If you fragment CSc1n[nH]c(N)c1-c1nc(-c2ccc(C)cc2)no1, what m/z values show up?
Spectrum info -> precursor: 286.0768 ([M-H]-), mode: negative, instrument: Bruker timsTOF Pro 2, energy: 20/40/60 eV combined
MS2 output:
strong (>30%): 286.0771 271.0540 81.9764
medium (5-30%): 198.0670 197.0600 169.0191 153.9953 138.0001 135.0311 126.0128 124.9924 107.0255
weak (<5%): 131.0616
